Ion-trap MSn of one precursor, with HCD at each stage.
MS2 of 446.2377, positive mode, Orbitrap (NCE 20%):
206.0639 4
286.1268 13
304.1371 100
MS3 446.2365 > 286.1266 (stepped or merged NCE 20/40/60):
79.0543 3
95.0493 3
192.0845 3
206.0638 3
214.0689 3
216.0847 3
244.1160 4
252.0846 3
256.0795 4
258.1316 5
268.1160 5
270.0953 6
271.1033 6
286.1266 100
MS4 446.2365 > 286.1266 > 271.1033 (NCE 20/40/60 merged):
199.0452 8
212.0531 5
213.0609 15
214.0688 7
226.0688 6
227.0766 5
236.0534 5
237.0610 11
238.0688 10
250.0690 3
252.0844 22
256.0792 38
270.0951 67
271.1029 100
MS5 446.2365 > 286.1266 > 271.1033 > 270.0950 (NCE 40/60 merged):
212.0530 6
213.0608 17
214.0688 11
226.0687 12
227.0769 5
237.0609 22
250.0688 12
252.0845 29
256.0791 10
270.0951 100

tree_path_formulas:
C25H36NO4S+ -(C8H16O3)-> C17H20NOS+ -(CH3)-> C16H17NOS+ -(H)-> C16H16NOS+
ADDUCT	[M+H]+
FORMULA	C25H35NO4S
SMILES	CC1CCC(C(=O)N(c2cc(C#CC(C)(C)C)sc2C(=O)O)C2CCC(O)CC2)CC1
NAME	Lomibuvir
